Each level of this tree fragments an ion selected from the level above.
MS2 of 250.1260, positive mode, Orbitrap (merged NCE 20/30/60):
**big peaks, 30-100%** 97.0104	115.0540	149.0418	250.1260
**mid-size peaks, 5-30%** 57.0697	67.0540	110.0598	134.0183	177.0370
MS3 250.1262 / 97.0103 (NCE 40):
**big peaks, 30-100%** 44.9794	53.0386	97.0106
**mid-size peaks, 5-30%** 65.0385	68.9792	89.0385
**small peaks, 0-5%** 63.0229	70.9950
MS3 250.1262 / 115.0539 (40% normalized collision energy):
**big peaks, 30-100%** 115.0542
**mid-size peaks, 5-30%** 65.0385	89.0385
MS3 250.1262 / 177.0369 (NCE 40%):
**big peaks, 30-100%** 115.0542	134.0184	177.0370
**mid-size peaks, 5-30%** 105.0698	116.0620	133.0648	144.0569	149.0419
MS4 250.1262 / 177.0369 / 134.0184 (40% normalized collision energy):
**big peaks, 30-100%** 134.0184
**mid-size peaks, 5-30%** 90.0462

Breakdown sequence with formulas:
C14H20NOS+, minus C9H15NO gives C5H5S+
C14H20NOS+, minus C4H11N gives C10H9OS+, minus C2H3O gives C8H6S+
Adduct	[M+H]+
Formula	C14H19NOS
Class	Lipids and lipid-like molecules > Fatty Acyls > Fatty amides
Smiles	c1ccc(CC=CC=CC(=O)NCC(C)C)s1
